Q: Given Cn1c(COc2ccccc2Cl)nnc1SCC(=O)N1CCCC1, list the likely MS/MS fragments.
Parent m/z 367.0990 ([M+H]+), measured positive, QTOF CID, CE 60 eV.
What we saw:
> 70.066,21 [C4H8N+]
> 84.081,29 [C5H10N+]
> 85.053,28
> 97.064,30 [C6H9O+]
> 111.056,8
> 112.076,7 [C6H10NO+]
> 113.084,41
> 115.020,13 [C5H7OS+]
> 116.053,41 [C5H10NS+]
> 140.028,100 [C5H6N3S+]
> 144.048,10 [C6H10NOS+]
> 169.031,71
CCS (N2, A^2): 186.7
